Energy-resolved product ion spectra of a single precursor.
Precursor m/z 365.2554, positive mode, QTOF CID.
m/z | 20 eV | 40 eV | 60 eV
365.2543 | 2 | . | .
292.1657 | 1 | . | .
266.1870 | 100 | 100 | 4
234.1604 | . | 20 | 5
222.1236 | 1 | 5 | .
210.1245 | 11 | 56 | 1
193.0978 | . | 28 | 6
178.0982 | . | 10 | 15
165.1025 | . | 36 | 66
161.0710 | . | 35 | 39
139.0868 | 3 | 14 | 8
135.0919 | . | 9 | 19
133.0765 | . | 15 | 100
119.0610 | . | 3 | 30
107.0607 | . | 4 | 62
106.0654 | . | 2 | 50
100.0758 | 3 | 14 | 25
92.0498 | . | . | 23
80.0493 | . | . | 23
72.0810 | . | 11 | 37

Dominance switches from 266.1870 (C14H24N3O2+) to 133.0765 (C8H9N2+) across the collision energy range.
Adduct: [M+H]+
Write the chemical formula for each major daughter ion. 266.1870 C14H24N3O2+; 234.1604 C13H20N3O+; 210.1245 C10H16N3O2+; 193.0978 C10H13N2O2+; 178.0982 C9H12N3O+; 165.1025 C9H13N2O+; 161.0710 C9H9N2O+; 139.0868 C7H11N2O+
Which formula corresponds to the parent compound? C19H32N4O3
Putative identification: (4S,5R)-1-tert-butyl-5-[1-(2-methoxyethyl)-1H-pyrazol-4-yl]-4-{[(oxolan-3-yl)amino]methyl}pyrrolidin-2-one
Structure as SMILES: COCCn1cc(C2C(CNC3CCOC3)CC(=O)N2C(C)(C)C)cn1
